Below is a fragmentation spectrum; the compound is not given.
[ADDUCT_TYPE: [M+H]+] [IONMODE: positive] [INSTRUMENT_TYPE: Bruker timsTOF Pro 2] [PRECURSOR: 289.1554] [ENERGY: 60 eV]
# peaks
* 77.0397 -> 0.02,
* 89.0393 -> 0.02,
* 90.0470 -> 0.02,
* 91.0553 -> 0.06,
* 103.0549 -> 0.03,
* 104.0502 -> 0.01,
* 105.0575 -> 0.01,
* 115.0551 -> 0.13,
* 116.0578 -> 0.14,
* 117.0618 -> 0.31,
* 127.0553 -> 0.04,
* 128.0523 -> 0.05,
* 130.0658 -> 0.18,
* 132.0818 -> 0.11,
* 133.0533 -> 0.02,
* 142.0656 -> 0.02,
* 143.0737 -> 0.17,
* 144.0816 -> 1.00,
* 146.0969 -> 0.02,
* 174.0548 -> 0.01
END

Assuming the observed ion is [M+H]+, M is 289.1554 - 1.0073 = 288.1481 Da.
20 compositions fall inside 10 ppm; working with C16H20N2O3 (+2.5 ppm; RDBE 8).
Which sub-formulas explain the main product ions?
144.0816 C10H10N+, loss of C6H11NO3
143.0737 C10H9N+, loss of C6H12NO3
132.0818 C9H10N+, loss of C7H11NO3
130.0658 C9H8N+, loss of C7H13NO3
128.0523 C9H6N+, loss of C7H15NO3
127.0553 C10H7+, loss of C6H14N2O3
115.0551 C9H7+, loss of C7H14N2O3
91.0553 C7H7+, loss of C9H14N2O3; benzyl/tropylium
Observed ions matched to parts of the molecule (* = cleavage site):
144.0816 *CN1CCC(*)c2ccccc21
143.0737 *CN1CCC(*)c2ccccc21
132.0818 *C1CCN(*)c2ccccc21
130.0658 *C1CCN(*)c2ccccc21
Spectrum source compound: COC(=O)C1CCN(CC(=O)NC2CC2)c2ccccc21, C16H20N2O3.
